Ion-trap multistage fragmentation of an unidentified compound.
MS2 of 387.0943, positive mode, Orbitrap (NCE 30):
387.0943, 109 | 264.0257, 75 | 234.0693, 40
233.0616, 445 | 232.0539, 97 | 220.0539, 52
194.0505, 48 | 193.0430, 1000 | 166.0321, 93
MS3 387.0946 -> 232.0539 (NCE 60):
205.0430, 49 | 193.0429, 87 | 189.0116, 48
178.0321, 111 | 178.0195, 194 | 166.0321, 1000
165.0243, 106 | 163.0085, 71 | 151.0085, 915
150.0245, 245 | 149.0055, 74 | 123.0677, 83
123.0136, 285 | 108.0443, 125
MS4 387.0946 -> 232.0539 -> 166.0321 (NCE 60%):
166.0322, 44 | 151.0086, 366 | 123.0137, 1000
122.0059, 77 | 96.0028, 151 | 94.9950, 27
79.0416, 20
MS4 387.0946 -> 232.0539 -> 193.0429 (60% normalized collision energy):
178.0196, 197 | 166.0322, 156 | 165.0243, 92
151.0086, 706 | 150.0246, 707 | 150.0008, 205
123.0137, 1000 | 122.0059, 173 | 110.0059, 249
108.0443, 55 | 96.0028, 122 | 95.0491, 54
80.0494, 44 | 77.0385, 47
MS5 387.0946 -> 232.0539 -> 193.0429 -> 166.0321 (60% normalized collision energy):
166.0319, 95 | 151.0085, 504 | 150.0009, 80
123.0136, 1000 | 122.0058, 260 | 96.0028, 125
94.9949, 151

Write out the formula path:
C18H19N4O2S2+ -(C7H9NOS)-> C11H10N3OS+ -(C3H2N2)-> C8H8NOS+
C18H19N4O2S2+ -(C7H9NOS)-> C11H10N3OS+ -(C2HN)-> C9H9N2OS+ -(CHN)-> C8H8NOS+
Question: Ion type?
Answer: [M+H]+
Question: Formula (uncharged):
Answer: C18H18N4O2S2
Question: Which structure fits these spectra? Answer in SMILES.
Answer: c12ccc(OC)cc1SCC(NNC1=Nc3ccc(OC)cc3SC1)=N2
